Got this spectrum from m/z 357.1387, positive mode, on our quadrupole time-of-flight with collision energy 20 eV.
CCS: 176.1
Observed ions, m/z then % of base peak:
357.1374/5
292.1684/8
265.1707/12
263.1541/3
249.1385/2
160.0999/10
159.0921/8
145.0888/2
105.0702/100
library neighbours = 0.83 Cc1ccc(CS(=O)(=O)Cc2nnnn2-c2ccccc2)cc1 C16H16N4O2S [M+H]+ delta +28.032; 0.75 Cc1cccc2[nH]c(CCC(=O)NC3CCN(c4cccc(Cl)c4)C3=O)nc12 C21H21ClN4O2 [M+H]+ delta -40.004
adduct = [M+H]+
formula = C18H20N4O2S
smiles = Cc1ccc(CS(=O)(=O)Cc2nnnn2-c2c(C)cccc2C)cc1
